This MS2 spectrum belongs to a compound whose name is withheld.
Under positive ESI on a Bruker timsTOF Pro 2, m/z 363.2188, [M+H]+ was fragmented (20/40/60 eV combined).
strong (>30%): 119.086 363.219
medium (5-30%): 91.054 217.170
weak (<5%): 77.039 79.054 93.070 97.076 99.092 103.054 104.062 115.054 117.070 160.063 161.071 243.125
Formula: C22H26N4O
Groups: tertiary amine; benzene ring; piperazine; pyrimidine
Name: 2-({4-[(2,5-dimethylphenyl)methyl]piperazin-1-yl}methyl)-3,4-dihydroquinazolin-4-one
Smiles: Cc1ccc(C)c(CN2CCN(Cc3nc4ccccc4c(=O)[nH]3)CC2)c1
